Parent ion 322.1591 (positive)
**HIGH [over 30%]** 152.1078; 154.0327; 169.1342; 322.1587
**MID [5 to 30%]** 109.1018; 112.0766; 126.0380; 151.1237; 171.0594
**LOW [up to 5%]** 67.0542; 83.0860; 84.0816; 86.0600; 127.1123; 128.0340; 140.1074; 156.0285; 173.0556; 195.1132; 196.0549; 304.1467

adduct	[M+H]+
neutral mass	321.1511
formula	C16H23N3O2S
precursor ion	C16H24N3O2S+
groups	thiazole
smiles	CCc1nc(Cc2nc(C3CCOC3C(C)(C)C)no2)cs1
instrument	Bruker timsTOF Pro 2
collision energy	20 eV
ccs	177.3
